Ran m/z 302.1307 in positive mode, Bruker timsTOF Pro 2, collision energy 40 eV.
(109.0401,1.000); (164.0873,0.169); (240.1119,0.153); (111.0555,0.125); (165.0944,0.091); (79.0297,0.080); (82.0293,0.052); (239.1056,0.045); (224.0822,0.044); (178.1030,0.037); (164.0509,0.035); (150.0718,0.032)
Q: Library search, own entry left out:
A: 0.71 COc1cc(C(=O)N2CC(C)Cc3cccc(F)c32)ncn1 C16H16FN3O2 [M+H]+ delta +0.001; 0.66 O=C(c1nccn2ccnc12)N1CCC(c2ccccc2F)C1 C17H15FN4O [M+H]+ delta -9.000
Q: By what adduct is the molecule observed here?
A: [M+H]+
Q: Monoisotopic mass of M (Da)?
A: 301.1227
Q: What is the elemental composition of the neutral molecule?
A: C16H16FN3O2
Q: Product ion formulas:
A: 240.1119 C14H14N3O+, 224.0822 C13H10N3O+, 165.0944 C10H12FN+, 164.0873 C10H11FN+, 164.0509 C9H7FNO+, 150.0718 C9H9FN+, 111.0555 C5H7N2O+, 109.0401 C5H5N2O+
Q: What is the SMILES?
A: COc1cncc(C(=O)N2CCCc3c(C)ccc(F)c32)n1
